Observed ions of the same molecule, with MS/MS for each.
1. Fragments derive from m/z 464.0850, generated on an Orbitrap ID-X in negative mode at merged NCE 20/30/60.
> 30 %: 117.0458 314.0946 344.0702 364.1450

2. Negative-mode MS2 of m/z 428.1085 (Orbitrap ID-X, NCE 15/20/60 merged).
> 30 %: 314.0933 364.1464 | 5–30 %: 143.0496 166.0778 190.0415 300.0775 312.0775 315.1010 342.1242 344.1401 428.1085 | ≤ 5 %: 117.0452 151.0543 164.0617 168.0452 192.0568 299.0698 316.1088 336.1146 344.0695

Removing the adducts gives 429.1156 from 464.0850 as [M+Cl]-; 429.1158 from 428.1085 as [M-H]-.
- Formula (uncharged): C21H20FN3O4S
- What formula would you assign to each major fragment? from the [M+Cl]- precursor, 364.1450 C21H19FN3O2-; 117.0458 C7H5N2-
- Structure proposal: O=S1(=O)N(C)c2cc(F)c(NC(=O)c3c(OCC)ccc4ccccc34)cc2N1C
